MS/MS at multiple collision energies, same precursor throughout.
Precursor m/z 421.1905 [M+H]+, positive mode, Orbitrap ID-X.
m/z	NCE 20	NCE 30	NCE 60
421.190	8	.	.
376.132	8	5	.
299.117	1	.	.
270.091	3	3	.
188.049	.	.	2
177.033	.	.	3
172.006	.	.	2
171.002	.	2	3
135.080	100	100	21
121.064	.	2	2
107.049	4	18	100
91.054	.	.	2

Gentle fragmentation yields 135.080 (C9H11O+) as the main ion, while stronger fragmentation makes 107.049 (C7H7O+) the main ion.
Fragments: 135.080 C9H11O+, 107.049 C7H7O+
Formula: C20H28N4O4S
Smiles: CCOc1ccc(CNC(=O)C2CCN(S(=O)(=O)c3cn(CC)cn3)CC2)cc1
Name: N-[(4-ETHOXYPHENYL)METHYL]-1-[(1-ETHYL-1H-IMIDAZOL-4-YL)SULFONYL]PIPERIDINE-4-CARBOXAMIDE
